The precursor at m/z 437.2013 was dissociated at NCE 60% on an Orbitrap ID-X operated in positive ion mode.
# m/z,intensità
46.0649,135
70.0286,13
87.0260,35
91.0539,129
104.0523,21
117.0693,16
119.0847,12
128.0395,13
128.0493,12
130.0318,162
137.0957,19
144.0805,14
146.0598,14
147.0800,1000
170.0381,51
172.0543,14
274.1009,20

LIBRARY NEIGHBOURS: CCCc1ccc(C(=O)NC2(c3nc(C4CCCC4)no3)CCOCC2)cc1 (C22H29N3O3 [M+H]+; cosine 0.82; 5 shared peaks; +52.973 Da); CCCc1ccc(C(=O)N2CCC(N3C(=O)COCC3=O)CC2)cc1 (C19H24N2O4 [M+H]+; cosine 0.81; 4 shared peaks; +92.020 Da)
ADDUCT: [M+H]+
NEUTRAL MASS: 436.1933
FORMULA: C24H28N4O2S
FRAGMENTS: 170.0381 C6H8N3OS+; 147.0800 C10H11O+; 91.0539 C7H7+; 87.0260 C4H7S+
RDBE: 13
SMILES: O=C(NC(Cc1ccccc1)c1nnc(N2CCSCC2)o1)c1ccc(C(C)C)cc1
